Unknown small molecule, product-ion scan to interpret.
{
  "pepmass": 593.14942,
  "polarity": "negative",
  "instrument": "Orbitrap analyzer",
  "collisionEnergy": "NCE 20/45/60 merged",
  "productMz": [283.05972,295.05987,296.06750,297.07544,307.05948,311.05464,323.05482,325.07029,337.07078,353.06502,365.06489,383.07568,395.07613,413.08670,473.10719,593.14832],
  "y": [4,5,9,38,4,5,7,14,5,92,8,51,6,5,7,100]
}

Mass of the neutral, [M-H]- basis: 593.14942 + 1.0073 = 594.1567 Da
Candidates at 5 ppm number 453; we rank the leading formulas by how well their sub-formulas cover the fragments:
C24H30N6O8S2 +0.1 ppm, 100%
C28H30F3N2O5PS +0.3 ppm, 100%
C27H27ClN8O4S +0.4 ppm, 100%
C27H30O15 -3.0 ppm, 100%
C27H33Cl2FN6S2 -0.4 ppm, 98%
Parsimony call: C27H30O15 (-3.0 ppm, RDBE 13) beats C24H30N6O8S2, which covers the fragments equally but needs more heteroatom kinds.
Top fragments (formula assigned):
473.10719 C23H21O11-, loss of C4H8O4
395.07613 C21H15O8-, loss of C6H14O7
383.07568 C20H15O8-, loss of C7H14O7
365.06489 C20H13O7-, loss of C7H16O8
353.06502 C19H13O7-, loss of C8H16O8
325.07029 C18H13O6-, loss of C9H16O9
323.05482 C18H11O6-, loss of C9H18O9
297.07544 C17H13O5-, loss of C10H16O10
296.06750 C17H12O5-, loss of C10H17O10
Classification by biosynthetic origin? Shikimates and Phenylpropanoids / Flavonoids / Flavones
Source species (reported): Passiflora incarnata, Citrus reticulata, Citrus deliciosa, Vicia faba and others
The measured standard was Vicenin 2 (C27H30O15), SMILES O=c1cc(-c2ccc(O)cc2)oc2c(C3OC(CO)C(O)C(O)C3O)c(O)c(C3OC(CO)C(O)C(O)C3O)c(O)c12.
